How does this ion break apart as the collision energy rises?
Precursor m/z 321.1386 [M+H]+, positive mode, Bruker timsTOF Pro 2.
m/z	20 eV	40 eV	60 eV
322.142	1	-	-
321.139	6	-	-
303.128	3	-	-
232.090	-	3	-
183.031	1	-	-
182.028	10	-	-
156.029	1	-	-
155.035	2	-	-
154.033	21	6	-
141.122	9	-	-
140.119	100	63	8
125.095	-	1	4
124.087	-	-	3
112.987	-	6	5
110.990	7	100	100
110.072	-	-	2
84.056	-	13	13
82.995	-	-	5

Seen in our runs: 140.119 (C7H14N3+) tops the low-energy scan, 110.990 (C5H3OS+) tops the high-energy scan.
formula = C15H20N4O2S
name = N-(3-tert-butyl-1H-pyrazol-5-yl)-2-[(thiophen-2-yl)formamido]propanamide
smiles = C(=O)(NC(C)C(=O)Nc1cc(C(C)(C)C)n[nH]1)c1cccs1
